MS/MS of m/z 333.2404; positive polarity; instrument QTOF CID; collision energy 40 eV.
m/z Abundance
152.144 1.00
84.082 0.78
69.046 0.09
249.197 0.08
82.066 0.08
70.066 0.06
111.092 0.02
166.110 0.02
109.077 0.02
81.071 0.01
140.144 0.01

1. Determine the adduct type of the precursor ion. [M+H]+
2. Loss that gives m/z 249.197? C2H4N4
3. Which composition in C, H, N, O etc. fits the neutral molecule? C17H28N6O
4. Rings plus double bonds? 7
5. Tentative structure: n1(C)nnnc1CN1CCCC1C(=O)N1CCCC1C1CCCC1
